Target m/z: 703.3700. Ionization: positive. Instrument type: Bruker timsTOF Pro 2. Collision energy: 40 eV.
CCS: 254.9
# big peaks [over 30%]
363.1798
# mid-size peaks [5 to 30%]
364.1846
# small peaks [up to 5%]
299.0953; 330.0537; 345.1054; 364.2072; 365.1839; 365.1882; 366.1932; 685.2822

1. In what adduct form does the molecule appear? [2M+Na]+
2. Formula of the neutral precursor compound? C19H24N4O2
3. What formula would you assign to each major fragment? 363.1798 C19H24N4NaO2+
